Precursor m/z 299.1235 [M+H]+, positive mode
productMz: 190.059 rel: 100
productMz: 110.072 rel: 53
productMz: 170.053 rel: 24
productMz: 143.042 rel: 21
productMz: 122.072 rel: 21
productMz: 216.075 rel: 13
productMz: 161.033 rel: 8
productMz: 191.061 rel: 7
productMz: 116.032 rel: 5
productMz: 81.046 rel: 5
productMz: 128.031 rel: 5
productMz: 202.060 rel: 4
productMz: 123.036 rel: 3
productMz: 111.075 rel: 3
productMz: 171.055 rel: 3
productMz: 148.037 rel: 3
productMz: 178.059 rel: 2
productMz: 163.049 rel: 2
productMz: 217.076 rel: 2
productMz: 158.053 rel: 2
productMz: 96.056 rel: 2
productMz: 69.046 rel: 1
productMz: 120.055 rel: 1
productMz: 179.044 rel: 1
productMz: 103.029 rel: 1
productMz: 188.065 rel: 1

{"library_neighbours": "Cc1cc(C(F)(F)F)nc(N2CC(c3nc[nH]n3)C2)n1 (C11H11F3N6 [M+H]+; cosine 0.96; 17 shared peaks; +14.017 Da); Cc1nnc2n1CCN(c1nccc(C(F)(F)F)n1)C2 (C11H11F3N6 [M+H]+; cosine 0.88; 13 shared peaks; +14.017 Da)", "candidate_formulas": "C13H24ClFO2S (-2.5 ppm), C12H13F3N6 (+2.8 ppm), C11H18ClF3N4 (-3.3 ppm); 39 CHNOPSFCl formulas within 10 ppm", "formula": "C12H13F3N6", "fragments": "190.059 C7H7F3N3+, 170.053 C7H6F2N3+, 110.072 C5H8N3+", "groups": "pyrimidine; trifluoromethyl", "smiles": "Cc1cc(C(F)(F)F)nc(N2CC(c3n[nH]c(C)n3)C2)n1", "instrument": "Bruker timsTOF Pro 2", "collision_energy": "40 eV"}
